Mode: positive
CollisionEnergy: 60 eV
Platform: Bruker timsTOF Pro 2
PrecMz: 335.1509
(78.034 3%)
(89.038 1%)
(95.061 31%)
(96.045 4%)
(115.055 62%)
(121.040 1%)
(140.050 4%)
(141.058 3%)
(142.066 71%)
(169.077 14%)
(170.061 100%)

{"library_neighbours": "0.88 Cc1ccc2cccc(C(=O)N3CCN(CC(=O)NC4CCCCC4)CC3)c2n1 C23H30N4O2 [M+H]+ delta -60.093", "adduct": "[M+H]+", "candidate_formulas": "C15H27Cl2F3 (-1.7 ppm), C19H18N4O2 (+1.9 ppm), C17H23N2O3P (-3.0 ppm), C9H24F2N6OS2 (+4.5 ppm), C11H25F2N2O5P (-9.9 ppm); 57 CHNOPSFCl formulas within 10 ppm", "formula": "C19H18N4O2", "precursor_ion": "C19H19N4O2+", "fragments": "170.061 C11H8NO+; 169.077 C11H9N2+; 142.066 C10H8N+; 140.050 C10H6N+; 95.061 C5H7N2+", "groups": "amide, benzene ring, pyridine", "smiles": "O=C(CCNC(=O)c1cccc2ccc(C)nc12)Nc1ccncc1"}
